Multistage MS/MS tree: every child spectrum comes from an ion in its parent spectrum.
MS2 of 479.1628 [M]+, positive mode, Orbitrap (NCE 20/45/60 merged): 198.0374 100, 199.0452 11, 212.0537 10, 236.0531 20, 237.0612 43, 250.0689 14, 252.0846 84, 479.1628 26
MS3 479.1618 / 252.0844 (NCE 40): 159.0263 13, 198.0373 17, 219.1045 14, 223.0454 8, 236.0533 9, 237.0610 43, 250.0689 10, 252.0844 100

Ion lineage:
C30H27N2S2+, minus C14H13NS gives C16H14NS+
{"formula": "C30H27N2S2+", "smiles": "CCN1C(=CC(C)=Cc2sc3ccc4ccccc4c3[n+]2CC)Sc2ccc3ccccc3c21"}
